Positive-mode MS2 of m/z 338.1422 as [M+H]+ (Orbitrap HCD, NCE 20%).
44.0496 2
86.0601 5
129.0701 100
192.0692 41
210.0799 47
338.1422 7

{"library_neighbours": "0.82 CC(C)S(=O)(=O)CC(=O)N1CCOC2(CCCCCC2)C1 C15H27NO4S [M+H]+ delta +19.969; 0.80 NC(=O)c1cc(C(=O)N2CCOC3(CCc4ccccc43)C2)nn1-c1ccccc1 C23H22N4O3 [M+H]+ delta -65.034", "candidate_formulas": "C17H23NO4S (+0.4 ppm), C14H24FNO5S (-3.0 ppm), C10H20F5N5S (-3.1 ppm), C11H24N5O3PS (+3.5 ppm), C18H19N5S (-3.5 ppm); 24 CHNOPSFCl formulas within 5 ppm", "formula": "C17H23NO4S", "smiles": "CC(C)S(=O)(=O)CC(=O)N1CCOC2(CCc3ccccc32)C1"}
